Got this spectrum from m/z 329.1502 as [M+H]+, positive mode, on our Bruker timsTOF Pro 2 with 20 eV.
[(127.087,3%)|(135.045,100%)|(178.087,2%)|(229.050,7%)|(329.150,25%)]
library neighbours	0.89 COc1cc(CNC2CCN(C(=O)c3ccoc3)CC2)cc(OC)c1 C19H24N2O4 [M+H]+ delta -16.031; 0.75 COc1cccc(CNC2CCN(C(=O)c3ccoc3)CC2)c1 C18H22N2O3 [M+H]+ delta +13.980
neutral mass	328.1423
formula	C18H20N2O4
fragments	135.045 C8H7O2+
smiles	O=C(c1ccoc1)N1CCC(NCc2cccc3c2OCO3)CC1
